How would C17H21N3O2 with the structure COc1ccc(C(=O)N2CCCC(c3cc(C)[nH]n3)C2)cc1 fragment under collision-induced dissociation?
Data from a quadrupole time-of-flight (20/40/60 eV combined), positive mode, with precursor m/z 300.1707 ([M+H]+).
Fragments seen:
Peak m/z | 77.039 | 92.026 | 107.049 | 135.045 | 300.171
Int. | 21 | 10 | 10 | 100 | 29
ion | C6H5+ | - | C7H7O+ | C8H7O2+ | C17H22N3O2+
